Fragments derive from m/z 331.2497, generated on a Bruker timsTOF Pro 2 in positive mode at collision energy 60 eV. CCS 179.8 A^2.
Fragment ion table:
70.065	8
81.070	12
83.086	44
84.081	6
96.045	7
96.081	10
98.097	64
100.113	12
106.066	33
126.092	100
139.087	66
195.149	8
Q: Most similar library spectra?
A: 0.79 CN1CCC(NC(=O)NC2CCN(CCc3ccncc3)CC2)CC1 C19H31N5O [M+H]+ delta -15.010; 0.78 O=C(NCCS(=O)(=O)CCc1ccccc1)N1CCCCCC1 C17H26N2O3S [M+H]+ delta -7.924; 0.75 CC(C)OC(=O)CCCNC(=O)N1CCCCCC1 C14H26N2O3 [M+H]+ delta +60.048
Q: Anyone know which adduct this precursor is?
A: [M+H]+
Q: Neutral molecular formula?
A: C19H30N4O
Q: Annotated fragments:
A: 139.087 C7H11N2O+, 126.092 C7H12NO+, 98.097 C6H12N+
Q: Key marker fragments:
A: 84.081 = tetrahydropyridinium (piperidine type)
Q: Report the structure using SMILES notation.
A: CC1CCCCN1C(=O)NC1CCN(CCc2ccncc2)CC1
